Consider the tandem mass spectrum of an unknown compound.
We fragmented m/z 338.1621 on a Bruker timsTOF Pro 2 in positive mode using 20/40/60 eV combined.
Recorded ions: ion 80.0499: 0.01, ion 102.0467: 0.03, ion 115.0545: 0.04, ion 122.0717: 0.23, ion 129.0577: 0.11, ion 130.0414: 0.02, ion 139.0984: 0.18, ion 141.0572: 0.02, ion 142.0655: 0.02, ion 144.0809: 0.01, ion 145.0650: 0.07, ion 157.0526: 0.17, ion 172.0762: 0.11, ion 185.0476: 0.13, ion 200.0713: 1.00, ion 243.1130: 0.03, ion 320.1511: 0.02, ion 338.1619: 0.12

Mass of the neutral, [M+H]+ basis: 338.1621 - 1.0073 = 337.1548 Da
36 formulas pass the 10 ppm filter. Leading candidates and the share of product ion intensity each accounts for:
C15H20FN5O3 -0.6 ppm, 99%
C18H19N5O2 +2.8 ppm, 99%
C15H23N5O2S -7.2 ppm, 99%
Result: C18H19N5O2 (+2.8 ppm, RDBE 12). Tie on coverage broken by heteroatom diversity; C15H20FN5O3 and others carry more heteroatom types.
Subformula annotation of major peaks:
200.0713 C12H10NO2+, loss of C6H10N4
172.0762 C11H10NO+, loss of C7H10N4O
139.0984 C6H11N4+, loss of C12H9NO2
129.0577 C9H7N+, loss of C9H13N4O2
122.0717 C6H8N3+, loss of C12H12N2O2
For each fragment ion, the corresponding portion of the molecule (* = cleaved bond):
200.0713 *C(=O)c1c[nH]cc1-c1cccc(OC)c1
172.0762 *c1c[nH]cc1-c1cccc(OC)c1
139.0984 *NCCNc1ncccn1
122.0717 *CCNc1ncccn1
Best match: COc1cccc(-c2c[nH]cc2C(=O)NCCNc2ncccn2)c1 [C18H19N5O2]
